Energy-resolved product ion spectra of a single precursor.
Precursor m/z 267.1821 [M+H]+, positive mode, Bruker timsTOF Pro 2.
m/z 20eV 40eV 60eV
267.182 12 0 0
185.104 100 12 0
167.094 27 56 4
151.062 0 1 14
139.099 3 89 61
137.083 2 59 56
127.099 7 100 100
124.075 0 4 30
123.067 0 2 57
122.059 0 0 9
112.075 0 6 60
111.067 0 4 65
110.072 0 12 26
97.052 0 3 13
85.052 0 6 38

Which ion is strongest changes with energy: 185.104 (C7H13N4O2+) at the low end, 127.099 (C5H11N4+) at the high end.
fragments: 185.104 C7H13N4O2+, 167.094 C7H11N4O+, 151.062 C6H7N4O+, 139.099 C6H11N4+, 137.083 C6H9N4+, 127.099 C5H11N4+, 124.075 C7H10NO+, 123.067 C5H7N4+
formula: C13H22N4O2
smiles: N(C(=O)COC1CCCCC1)c1nnc(C(C)C)[nH]1
